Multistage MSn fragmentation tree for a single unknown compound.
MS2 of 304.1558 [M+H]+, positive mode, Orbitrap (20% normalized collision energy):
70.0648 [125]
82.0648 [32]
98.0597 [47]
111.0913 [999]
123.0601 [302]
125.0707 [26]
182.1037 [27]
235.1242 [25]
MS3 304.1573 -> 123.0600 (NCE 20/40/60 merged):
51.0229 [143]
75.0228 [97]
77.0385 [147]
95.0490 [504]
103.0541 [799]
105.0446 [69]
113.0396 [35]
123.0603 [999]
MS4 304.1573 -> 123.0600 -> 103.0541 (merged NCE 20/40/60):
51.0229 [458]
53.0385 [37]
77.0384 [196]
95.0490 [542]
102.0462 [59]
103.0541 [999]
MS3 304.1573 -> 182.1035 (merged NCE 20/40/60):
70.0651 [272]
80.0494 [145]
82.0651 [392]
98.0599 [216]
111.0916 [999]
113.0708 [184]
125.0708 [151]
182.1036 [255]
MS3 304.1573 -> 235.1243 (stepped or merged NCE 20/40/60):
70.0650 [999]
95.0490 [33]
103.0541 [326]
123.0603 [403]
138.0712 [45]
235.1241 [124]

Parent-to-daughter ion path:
C15H19FN5O+ -(C7H11N5O)-> C8H8F+ -(FH)-> C8H7+
C15H19FN5O+ -(C8H7F)-> C7H12N5O+
1. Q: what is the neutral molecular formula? C15H18FN5O
2. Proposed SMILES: CC(NC(=O)C1CCNc2c1nnn2C)c1ccc(F)cc1
